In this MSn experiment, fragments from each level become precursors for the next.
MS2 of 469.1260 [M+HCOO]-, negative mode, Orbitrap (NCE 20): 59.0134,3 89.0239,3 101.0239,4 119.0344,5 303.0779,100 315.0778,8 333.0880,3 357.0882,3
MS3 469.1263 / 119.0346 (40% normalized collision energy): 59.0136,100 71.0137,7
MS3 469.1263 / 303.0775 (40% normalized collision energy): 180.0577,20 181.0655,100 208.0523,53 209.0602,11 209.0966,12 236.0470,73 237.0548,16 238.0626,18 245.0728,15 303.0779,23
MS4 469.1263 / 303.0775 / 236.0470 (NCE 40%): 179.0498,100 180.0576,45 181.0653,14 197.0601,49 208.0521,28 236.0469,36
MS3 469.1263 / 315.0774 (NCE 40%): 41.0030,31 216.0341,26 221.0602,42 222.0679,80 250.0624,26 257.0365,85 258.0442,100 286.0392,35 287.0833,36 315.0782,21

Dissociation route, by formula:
C22H26ClO9-, minus C18H19ClO5 gives C4H7O4-
C22H26ClO9-, minus C5H10O6 gives C17H16ClO3-, minus C2H8Cl gives C15H8O3-
C22H26ClO9-, minus C4H10O6 gives C18H16ClO3-
Q: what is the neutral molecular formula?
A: C21H25ClO7
Q: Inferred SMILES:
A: C1(O)(c2ccc(Cl)c(Cc3ccc(OCC)cc3)c2)OC(CO)C(O)C(O)C1O
Q: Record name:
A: Dapagliflozin impurity
